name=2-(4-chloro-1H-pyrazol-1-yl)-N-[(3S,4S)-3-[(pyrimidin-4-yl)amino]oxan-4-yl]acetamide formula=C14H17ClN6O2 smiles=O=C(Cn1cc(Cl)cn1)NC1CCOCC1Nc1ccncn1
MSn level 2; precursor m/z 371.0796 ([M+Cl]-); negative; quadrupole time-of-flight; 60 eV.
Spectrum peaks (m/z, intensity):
High [over 30%] | 193.1096, 94.0411, 120.0566, 146.0726, 219.0894
Mid [5 to 30%] | 93.0456, 100.9906, 163.0991, 118.0409, 136.0554
Low [up to 5%] | 119.0605, 105.0328
